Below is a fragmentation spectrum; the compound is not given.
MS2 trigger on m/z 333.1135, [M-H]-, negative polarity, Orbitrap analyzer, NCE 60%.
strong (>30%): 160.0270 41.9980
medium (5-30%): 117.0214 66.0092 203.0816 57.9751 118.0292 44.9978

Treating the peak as [M-H]- leaves a neutral of 333.1135 + 1.0073 = 334.1208 Da.
Against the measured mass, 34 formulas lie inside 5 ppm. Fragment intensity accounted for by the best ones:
C10H23FN2O7S -0.7 ppm, 74%
C14H18N6O2S -1.3 ppm, 100%
C9H19ClN10S +1.3 ppm, 68%
C11H24F2N2O3S2 +3.4 ppm, 74%
Assigning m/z 66.0092 as C2N3- works for C14H18N6O2S; the same peak has no subformula in C10H23FN2O7S.
Formula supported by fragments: C14H18N6O2S, -1.3 ppm, RDBE 9.
Explaining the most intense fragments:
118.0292 C7H4NO-, loss of C7H13N5OS
66.0092 C2N3-, loss of C12H17N3O2S
57.9751 CNS-, loss of C13H17N5O2
41.9980 CNO-, loss of C13H17N5OS; cyanate
Cleavage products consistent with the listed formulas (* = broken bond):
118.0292 *NC(=O)c1ccc(*)cc1
The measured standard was N-[(2-ethyl-2H-tetrazol-5-yl)carbamothioyl]-4-propoxybenzamide (C14H18N6O2S), SMILES CCCOc1ccc(C(=O)NC(=S)Nc2nnn(CC)n2)cc1.
